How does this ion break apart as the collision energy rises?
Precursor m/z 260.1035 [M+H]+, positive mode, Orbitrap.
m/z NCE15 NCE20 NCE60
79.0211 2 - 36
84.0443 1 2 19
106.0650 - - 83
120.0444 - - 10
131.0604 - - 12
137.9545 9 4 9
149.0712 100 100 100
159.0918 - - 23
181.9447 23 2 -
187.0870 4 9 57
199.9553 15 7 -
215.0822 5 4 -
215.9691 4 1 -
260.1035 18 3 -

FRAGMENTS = 187.0870 C11H11N2O+, 159.0918 C10H11N2+, 149.0712 C8H9N2O+, 131.0604 C8H7N2+, 120.0444 C7H6NO+, 106.0650 C7H8N+, 84.0443 C4H6NO+
FORMULA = C13H13N3O3
CLASS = Organoheterocyclic compounds > Isoindoles and derivatives > Isoindolines
SMILES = Nc1cccc2c1CN(C1CCC(=O)NC1=O)C2=O
NAME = Lenalidomide
